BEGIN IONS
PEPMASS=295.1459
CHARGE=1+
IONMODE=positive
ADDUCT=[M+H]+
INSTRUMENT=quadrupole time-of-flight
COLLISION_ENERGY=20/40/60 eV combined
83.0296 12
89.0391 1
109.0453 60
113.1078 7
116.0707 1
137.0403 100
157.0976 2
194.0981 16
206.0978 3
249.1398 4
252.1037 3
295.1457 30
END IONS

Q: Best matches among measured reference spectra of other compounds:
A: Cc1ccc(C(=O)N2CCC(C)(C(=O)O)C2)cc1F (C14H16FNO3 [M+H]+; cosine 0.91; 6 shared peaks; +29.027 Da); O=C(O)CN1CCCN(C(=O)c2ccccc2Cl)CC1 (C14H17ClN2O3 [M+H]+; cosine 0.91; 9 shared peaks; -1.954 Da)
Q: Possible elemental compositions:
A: C15H19FN2O3 (+2.2 ppm), C12H24Cl2N4 (+2.8 ppm), C8H16F2N8O2 (+7.5 ppm); 25 CHNOPSFCl formulas within 10 ppm
Q: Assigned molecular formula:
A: C15H19FN2O3
Q: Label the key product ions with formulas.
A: 249.1398 C14H18FN2O+, 194.0981 C11H13FNO+, 137.0403 C8H6FO+, 113.1078 C6H13N2+, 109.0453 C7H6F+
Q: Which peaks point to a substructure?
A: 109.0453 = fluorobenzyl
Q: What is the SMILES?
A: c1cc(F)c(C)cc1C(=O)N1CCCN(CC(=O)O)CC1
